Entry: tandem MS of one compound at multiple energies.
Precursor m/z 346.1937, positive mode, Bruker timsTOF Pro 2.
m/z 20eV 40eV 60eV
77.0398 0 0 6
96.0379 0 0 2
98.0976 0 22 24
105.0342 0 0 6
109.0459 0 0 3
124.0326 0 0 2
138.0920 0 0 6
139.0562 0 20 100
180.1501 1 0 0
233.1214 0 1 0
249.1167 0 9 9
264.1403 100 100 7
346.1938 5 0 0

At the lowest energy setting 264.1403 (C15H19FNO2+) is the base peak; at the highest, 139.0562 (C8H8FO+) is.
How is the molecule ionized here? [M+H]+
Product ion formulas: 264.1403 C15H19FNO2+, 139.0562 C8H8FO+, 98.0976 C6H12N+
Molecular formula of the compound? C19H24FN3O2
Title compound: 2-(3-fluoro-4-methoxyphenyl)-1-{2-[(4-methyl-1H-pyrazol-1-yl)methyl]piperidin-1-yl}ethan-1-one
Annotated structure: COc1ccc(CC(=O)N2CCCCC2Cn2cc(C)cn2)cc1F
